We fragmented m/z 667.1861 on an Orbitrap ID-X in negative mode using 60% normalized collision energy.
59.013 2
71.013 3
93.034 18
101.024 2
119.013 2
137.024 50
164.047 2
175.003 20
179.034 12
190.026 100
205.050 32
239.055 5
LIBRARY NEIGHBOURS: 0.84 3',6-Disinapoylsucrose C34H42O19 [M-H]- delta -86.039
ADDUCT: [M-H]-
FORMULA: C30H36O17
CLASS: Phenylpropanoids and polyketides > Cinnamic acids and derivatives
NP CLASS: Shikimates and Phenylpropanoids > Phenylpropanoids (C6-C3)
SMILES: COc1cc(C=CC(=O)OC2C(O)C(CO)OC2(CO)OC2OC(COC(=O)c3ccc(O)cc3)C(O)C(O)C2O)cc(OC)c1O
NAME: Tenuifoliside B
